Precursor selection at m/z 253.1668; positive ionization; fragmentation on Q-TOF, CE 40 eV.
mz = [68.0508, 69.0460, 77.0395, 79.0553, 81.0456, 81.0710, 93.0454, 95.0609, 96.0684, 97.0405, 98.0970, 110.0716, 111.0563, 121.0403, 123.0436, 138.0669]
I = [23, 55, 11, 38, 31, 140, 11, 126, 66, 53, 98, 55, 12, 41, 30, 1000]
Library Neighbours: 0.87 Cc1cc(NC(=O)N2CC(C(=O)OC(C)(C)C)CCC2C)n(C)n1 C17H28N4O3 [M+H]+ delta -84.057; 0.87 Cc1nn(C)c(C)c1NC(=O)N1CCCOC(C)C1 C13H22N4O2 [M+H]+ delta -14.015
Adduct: [M+H]+
Candidate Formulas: C10H25N2O3P (-3.0 ppm), C12H20N4O2 (+3.6 ppm), C7H21ClN8 (+7.0 ppm); 7 CHNOPSFCl formulas within 10 ppm
Formula: C12H20N4O2
Rdbe: 5
Smiles: Cc1nn(C)cc1NC(=O)NC1CCCCC1O
